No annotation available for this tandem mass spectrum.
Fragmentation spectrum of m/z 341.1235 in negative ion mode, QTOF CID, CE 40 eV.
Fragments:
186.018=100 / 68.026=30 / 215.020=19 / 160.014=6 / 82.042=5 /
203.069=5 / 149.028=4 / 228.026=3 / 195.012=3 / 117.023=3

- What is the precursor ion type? [M-H]-
- Enter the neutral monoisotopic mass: 342.1304
- formula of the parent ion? C15H16F3N4O2-
- Label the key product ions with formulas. 203.069 C10H10F3O-; 186.018 C8H3F3NO-; 68.026 C2H2N3-
- m/z 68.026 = C2H2N3-
- Lost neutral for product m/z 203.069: C5H6N4O
- Anyone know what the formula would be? C15H17F3N4O2
- Determine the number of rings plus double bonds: 8
- Substructures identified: amide; benzene ring; trifluoromethyl
- Structure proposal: CC(C)Oc1ccc(CNC(=O)Cn2cncn2)c(C(F)(F)F)c1
